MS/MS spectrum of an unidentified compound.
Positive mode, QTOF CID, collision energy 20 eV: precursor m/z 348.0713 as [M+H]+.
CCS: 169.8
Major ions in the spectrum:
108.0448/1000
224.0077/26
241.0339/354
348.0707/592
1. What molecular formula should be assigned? C16H18BrN3O
2. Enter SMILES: Cc1[nH]ccc1C(=O)NC1CCN(c2ccccc2Br)C1
